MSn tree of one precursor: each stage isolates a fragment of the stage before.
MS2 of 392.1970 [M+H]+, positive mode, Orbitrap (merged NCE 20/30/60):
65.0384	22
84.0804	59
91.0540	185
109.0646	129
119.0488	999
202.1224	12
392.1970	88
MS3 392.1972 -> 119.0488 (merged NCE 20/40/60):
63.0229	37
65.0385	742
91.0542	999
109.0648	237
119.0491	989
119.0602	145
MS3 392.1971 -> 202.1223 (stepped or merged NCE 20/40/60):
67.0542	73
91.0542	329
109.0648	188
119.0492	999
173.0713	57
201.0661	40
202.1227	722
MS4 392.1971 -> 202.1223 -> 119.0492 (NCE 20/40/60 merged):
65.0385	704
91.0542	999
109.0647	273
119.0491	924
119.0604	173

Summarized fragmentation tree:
C23H26N3O3+ -(C15H19N3O2)-> C8H7O+
C23H26N3O3+ -(C10H10N2O2)-> C13H16NO+ -(C5H9N)-> C8H7O+
FORMULA: C23H25N3O3
SMILES: Cc1ccc(C(=O)N2CCC(NC(=O)Cc3ccc4c(c3)NC(=O)C4)CC2)cc1
